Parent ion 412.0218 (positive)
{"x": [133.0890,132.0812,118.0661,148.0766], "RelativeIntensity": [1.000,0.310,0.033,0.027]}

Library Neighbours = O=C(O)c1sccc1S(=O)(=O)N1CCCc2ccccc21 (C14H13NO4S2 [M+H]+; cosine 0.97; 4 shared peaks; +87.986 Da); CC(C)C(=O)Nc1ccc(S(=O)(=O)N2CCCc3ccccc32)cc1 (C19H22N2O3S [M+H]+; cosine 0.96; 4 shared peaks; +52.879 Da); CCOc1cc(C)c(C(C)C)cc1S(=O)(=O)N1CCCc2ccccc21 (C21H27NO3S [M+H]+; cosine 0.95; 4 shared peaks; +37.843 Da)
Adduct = [M+H]+
Formula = C17H18BrNO4S
Precursor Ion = C17H19BrNO4S+
Smiles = COc1cc(S(=O)(=O)N2CCCc3ccccc32)c(OC)cc1Br
Name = 1-(4-bromo-2,5-dimethoxybenzenesulfonyl)-1,2,3,4-tetrahydroquinoline
Instrument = Bruker timsTOF Pro 2
Collision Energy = 20/40/60 eV combined
Ccs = 179.4
